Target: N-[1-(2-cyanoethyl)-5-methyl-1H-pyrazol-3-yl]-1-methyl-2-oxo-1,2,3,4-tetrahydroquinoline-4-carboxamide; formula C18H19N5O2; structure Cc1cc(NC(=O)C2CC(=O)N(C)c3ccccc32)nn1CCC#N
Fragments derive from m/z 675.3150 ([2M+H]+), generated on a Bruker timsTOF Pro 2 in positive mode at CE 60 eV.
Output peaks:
140.055:437 159.024:524 160.077:999[C10H10NO+]
